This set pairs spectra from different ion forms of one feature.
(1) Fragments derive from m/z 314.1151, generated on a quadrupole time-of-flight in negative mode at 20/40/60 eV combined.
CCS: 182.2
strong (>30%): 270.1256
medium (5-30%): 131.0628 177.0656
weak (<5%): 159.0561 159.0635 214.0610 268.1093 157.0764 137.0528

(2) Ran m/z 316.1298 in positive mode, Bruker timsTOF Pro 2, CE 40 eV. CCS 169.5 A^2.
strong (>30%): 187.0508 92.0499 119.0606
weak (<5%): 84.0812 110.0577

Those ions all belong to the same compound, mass 315.1224 from 314.1151 as [M-H]-, 315.1225 from 316.1298 as [M+H]+.
1. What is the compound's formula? C16H17N3O4
2. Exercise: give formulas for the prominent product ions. from the [M+H]+ precursor, 187.0508 C10H7N2O2+, 119.0606 C7H7N2+, 92.0499 C6H6N+
3. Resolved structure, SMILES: Cc1ccn2c(=O)c(C(=O)N3CCCCC3C(=O)O)cnc2c1
